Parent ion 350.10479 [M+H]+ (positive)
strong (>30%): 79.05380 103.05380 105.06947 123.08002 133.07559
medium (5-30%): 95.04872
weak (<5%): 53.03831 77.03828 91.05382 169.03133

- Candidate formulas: C9H23N3O7S2 (-0.7 ppm), C18H20FNOS2 (+1.4 ppm), C17H19NO5S (-2.5 ppm), C13H21ClN3O4P (+4.8 ppm), C12H23Cl2F2N3S (+5.0 ppm); 44 CHNOPSFCl formulas within 5 ppm
- Formula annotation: C17H19NO5S
- Formula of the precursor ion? C17H20NO5S+
- Fragment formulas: 123.08002 C8H11O+; 105.06947 C8H9+; 103.05380 C8H7+; 95.04872 C6H7O+; 79.05380 C6H7+
- Suggested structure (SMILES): CCc1ccc(S(=O)(=O)N2CC(Oc3cc(C)oc(=O)c3)C2)cc1
- Instrument: Orbitrap ID-X
- Which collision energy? 60% (normalized)
